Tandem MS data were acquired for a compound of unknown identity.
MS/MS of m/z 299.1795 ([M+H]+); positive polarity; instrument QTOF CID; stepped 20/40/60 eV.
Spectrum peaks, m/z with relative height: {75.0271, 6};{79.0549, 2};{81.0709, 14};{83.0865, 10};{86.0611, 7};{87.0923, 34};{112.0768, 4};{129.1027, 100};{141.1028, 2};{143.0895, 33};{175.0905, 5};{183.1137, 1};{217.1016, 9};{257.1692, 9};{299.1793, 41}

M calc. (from [M+H]+): 299.1795 - 1.0073 = 298.1722 Da
Within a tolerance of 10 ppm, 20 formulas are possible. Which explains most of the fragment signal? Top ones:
C12H27FN2O3S -1.4 ppm, 73%
C10H21F3N6O -2.2 ppm, 57%
C15H26N2O2S +2.4 ppm, 83%
C8H23FN8OS +7.6 ppm, 78%
C15H23FN2O3 +9.9 ppm, 59%
Record: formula C15H26N2O2S; mass accuracy +2.4 ppm; RDBE 4; chosen by fragment support.
Top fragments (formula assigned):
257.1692 C13H25N2OS+, loss of ketene (C2H2O)
217.1016 C9H17N2O2S+, loss of C6H10
143.0895 C8H15S+, loss of C7H12N2O2
129.1027 C6H13N2O+, loss of C9H14OS
87.0923 C4H11N2+, loss of C11H16O2S
86.0611 C4H8NO+, loss of C11H19NOS
83.0865 C6H11+, loss of C9H16N2O2S
81.0709 C6H9+, loss of C9H18N2O2S
75.0271 C3H7S+, loss of C12H20N2O2
The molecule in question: 1-(4-acetylpiperazin-1-yl)-2-[(cyclopentylmethyl)sulfanyl]propan-1-one (C15H26N2O2S), SMILES CC(=O)N1CCN(C(=O)C(C)SCC2CCCC2)CC1.
